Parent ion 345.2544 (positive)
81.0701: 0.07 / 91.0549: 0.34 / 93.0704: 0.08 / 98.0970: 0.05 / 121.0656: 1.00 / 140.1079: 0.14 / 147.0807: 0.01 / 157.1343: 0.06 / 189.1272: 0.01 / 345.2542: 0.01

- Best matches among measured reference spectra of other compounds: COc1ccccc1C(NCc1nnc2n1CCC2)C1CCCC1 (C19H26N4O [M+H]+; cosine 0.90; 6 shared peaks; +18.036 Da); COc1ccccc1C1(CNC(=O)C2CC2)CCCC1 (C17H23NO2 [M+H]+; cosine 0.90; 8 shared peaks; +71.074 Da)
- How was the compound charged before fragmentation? [M+H]+
- What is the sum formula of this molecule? C21H32N2O2
- Assign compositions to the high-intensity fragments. 140.1079 C8H14NO+, 121.0656 C8H9O+, 91.0549 C7H7+
- Resolved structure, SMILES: COc1ccccc1C1(CNC2CCC(NC(C)=O)CC2)CCCC1
- Instrument: Bruker timsTOF Pro 2
- Collision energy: 40 eV
- CCS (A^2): 183.6
